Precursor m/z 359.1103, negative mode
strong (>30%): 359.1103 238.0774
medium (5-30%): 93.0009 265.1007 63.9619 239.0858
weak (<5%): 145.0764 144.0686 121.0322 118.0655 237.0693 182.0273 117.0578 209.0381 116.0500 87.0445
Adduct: [M-H]-
Formula: C15H24N2O4S2
Fragments: 265.1007 C13H17N2O2S-, 238.0774 C11H14N2O2S-, 93.0009 C2H5O2S-
Smiles: N(c1ccc2c(c1)CN(S(=O)(=O)CC)CC2)S(=O)(=O)CC(C)C
Instrument: Orbitrap ID-X
Collision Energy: merged NCE 20/45/60
